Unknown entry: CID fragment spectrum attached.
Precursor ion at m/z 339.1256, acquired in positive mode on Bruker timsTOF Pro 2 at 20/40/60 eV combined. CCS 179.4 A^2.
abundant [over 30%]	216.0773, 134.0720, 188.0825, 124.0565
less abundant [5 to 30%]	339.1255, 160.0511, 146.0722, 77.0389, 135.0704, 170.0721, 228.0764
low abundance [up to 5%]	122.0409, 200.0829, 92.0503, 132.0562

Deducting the [M+H]+ adduct from the precursor gives 339.1256 - 1.0073 = 338.1183 Da.
The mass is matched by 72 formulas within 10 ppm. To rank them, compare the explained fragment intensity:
C11H15FN10S -0.8 ppm, 100%
C18H15FN4O2 +1.2 ppm, 100%
C15H16F2N4O3 -2.1 ppm, 100%
Coverage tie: C18H15FN4O2 and C11H15FN10S. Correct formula C18H15FN4O2, mass error +1.2 ppm, RDBE 13.
The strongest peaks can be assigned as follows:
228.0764 C12H10N3O2+, loss of C6H6FN
216.0773 C11H10N3O2+, loss of C7H6FN
160.0511 C8H6N3O+, loss of C10H10FNO
124.0565 C7H7FN+, loss of C11H9N3O2
77.0389 C6H5+, loss of C12H11FN4O2; phenyl
Fragment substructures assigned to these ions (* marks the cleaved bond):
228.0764 *CC(CC(*)=O)C(=O)Nc1nc2ccccc2[nH]1
216.0773 *C(=O)CC(*)C(=O)Nc1nc2ccccc2[nH]1
160.0511 *C(=O)Nc1nc2ccccc2[nH]1
124.0565 *CN(*)c1ccccc1F
Best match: O=C(Nc1nc2ccccc2[nH]1)C1CC(=O)N(c2ccccc2F)C1 [C18H15FN4O2]
